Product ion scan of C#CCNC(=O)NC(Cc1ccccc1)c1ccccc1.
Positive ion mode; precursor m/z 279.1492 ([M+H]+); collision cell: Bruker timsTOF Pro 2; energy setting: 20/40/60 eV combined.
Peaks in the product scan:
> 30 %	181.1019 [C14H13+],166.0778,165.0705,103.0545 [C8H7+]
5–30 %	179.0858 [C14H11+],178.0785 [C14H10+],99.0555 [C4H7N2O+],77.0387 [C6H5+]
CCS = 163.8
